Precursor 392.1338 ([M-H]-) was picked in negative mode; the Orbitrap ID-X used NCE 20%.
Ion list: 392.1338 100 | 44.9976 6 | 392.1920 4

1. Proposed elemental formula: C18H18F3N5O2
2. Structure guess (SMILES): CC(C)(C)n1ncc2c(=O)n(CC(=O)Nc3ccccc3C(F)(F)F)cnc21
